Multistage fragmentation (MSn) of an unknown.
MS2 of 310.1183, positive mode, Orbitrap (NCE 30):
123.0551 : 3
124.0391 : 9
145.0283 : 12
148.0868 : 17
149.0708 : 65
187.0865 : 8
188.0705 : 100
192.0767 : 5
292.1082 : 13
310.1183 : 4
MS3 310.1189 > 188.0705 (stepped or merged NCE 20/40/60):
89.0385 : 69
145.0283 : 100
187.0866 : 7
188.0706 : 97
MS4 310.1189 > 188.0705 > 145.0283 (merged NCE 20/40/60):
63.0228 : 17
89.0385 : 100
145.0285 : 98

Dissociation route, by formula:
C17H16N3O3+ -(C6H6N2O)-> C11H10NO2+ -(C2H5N)-> C9H5O2+
Precursor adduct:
[M+H]+
Deduce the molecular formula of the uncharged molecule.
C17H15N3O3
Putative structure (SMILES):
O=C(NCCNC(=O)c1cc2ccccc2o1)c1ccccn1
